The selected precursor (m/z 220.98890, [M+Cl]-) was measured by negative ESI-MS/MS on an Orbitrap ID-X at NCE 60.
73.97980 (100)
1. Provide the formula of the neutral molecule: C7H7ClN2O2
2. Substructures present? carboxylic acid, pyrazole, aryl chloride
3. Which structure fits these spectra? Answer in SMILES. O=C(O)c1n[nH]c(C2CC2)c1Cl
